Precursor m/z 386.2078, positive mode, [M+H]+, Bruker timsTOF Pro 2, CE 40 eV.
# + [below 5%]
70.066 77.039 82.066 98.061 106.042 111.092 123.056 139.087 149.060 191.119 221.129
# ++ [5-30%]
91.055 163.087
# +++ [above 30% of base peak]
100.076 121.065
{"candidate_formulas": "C21H27N3O4 (+1.0 ppm), C14H33ClN5O3P (-1.1 ppm), C11H25F6N7O (-5.1 ppm), C14H32N3O7P (+7.1 ppm), C18H37ClFNS2 (-9.0 ppm); 62 CHNOPSFCl formulas within 10 ppm", "formula": "C21H27N3O4", "rdbe": "10", "smiles": "COc1cccc(CC(=O)NC2(c3nc(C4CCCC4)no3)CCOCC2)c1"}
